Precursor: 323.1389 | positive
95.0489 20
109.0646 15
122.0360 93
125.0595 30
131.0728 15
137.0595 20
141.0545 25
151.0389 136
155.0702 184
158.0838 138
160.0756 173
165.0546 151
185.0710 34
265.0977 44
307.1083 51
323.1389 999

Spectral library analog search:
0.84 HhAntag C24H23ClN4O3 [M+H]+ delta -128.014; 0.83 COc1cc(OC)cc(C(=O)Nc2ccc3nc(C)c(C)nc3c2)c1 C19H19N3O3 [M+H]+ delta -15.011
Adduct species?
[M+H]+
Formula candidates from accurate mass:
C19H18N2O3 (-0.4 ppm), C15H22F3O2P (+2.1 ppm), C14H19ClN6O (+2.3 ppm); 23 CHNOPSFCl formulas within 5 ppm
Which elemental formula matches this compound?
C19H18N2O3
Peak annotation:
307.1083 C18H15N2O3+; 265.0977 C16H13N2O2+; 185.0710 C11H9N2O+; 165.0546 C9H9O3+; 158.0838 C10H10N2+; 151.0389 C8H7O3+; 125.0595 C7H9O2+; 122.0360 C7H6O2+
Structure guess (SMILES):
COc1cc(OC)cc(C(=O)Nc2cccc3nc(C)ccc23)c1
Which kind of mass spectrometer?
Orbitrap ID-X
CE:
stepped or merged NCE 20/60
